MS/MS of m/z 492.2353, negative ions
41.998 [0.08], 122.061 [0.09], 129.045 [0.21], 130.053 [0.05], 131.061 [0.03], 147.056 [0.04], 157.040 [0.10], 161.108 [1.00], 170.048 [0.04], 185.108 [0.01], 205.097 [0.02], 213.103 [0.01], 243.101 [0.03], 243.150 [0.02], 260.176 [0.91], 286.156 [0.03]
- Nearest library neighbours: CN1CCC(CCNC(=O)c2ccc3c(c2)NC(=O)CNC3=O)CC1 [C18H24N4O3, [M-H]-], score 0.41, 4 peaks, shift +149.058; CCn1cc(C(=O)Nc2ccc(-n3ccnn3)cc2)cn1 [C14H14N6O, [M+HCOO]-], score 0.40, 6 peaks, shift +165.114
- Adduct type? [M+HCOO]-
- MolecularFormula: C24H29N7O2
- Candidate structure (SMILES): CCCC(NC(=O)Cc1ccc(-n2cnnn2)cc1)C(=O)Nc1cccc(N2CCCC2)c1
- Which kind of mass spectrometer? Orbitrap ID-X
- Collision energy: 60% (normalized)
